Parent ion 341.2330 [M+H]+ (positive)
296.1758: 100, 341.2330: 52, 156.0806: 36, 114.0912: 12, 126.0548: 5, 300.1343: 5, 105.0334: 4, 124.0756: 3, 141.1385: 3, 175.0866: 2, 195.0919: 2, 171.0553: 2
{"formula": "C20H28N4O", "smiles": "CN(C)C1CCCN(CC(=O)NCCc2cccc3cccnc23)C1", "instrument": "Orbitrap ID-X", "collision_energy": "NCE 20"}
